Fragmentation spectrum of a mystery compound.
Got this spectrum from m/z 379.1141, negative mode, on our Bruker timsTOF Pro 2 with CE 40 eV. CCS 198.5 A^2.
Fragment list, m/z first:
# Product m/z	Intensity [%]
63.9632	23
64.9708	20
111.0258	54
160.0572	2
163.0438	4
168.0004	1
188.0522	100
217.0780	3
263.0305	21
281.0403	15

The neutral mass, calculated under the [M-H]- assumption, is 379.1141 + 1.0073 = 380.1214 Da.
Mass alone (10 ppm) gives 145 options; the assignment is C18H21FN2O4S, error +2.0 ppm, RDBE 9.
Reading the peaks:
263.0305 C12H8FN2O2S-, loss of C6H12O2
188.0522 C11H7FNO-, loss of C7H13NO3S
111.0258 C6H4FO-, loss of C12H16N2O3S
64.9708 HO2S-, loss of C18H19FN2O2
63.9632 O2S-, loss of C18H20FN2O2
Which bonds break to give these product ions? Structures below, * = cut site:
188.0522 *c1ccc(Oc2cccc(F)c2)nc1
111.0258 *Oc1cccc(F)c1
Hit: N-{[6-(3-fluorophenoxy)pyridin-3-yl]methyl}-2-(oxolan-2-yl)ethane-1-sulfonamide, C18H21FN2O4S, O=S(=O)(CCC1CCCO1)NCc1ccc(Oc2cccc(F)c2)nc1
